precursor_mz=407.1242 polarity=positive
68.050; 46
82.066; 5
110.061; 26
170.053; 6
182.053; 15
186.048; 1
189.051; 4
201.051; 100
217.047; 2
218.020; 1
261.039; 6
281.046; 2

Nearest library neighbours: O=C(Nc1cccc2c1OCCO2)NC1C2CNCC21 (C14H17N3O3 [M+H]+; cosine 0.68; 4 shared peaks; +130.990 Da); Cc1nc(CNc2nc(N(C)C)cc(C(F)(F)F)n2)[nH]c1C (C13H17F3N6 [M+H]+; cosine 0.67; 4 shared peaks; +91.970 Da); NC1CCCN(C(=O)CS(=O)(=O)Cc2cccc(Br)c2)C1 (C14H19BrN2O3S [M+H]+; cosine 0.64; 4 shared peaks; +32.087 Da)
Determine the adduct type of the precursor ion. [M+H]+
Composition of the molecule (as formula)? C20H20F2N2O3S
Peak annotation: 201.051 C13H7F2+, 182.053 C13H7F+, 82.066 C5H8N+, 68.050 C4H6N+
Resolved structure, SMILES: Cc1noc(C)c1CNC(c1cccc(S(C)(=O)=O)c1)c1cc(F)ccc1F
Which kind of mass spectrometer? Bruker timsTOF Pro 2
Collision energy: 60 eV
Collision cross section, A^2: 195.0
